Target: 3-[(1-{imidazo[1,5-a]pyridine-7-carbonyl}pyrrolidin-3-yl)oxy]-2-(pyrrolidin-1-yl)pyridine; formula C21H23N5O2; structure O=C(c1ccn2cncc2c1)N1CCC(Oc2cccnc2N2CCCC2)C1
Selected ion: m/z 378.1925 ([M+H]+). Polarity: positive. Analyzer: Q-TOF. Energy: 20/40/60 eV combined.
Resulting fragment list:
    82.0293 0.03 [C4H4NO+]
    117.0453 0.29 [C7H5N2+]
    122.0595 0.02 [C7H8NO+]
    123.0565 0.23 [C6H7N2O+]
    145.0404 0.67 [C8H5N2O+]
    163.0858 0.12 [C9H11N2O+]
    165.1026 0.57 [C9H13N2O+]
    174.0666 0.04 [C9H8N3O+]
    214.0968 0.10 [C12H12N3O+]
    378.1924 1.00 [C21H24N5O2+]
